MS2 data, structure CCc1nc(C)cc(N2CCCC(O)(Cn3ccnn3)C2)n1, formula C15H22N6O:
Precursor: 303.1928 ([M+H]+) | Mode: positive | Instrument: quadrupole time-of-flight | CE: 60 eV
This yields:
80.0496 (53), 83.0605 (35), 94.0657 (99), 95.0610 (64), 96.0812 (24), 107.0609 (28), 109.0760 (34), 121.0764 (556), 122.0837 (334), 137.1083 (68), 138.1023 (69), 149.1072 (62), 150.1032 (999), 162.1029 (82), 164.1185 (170), 176.1186 (106), 218.1663 (344), 220.1464 (21), 234.1620 (20)
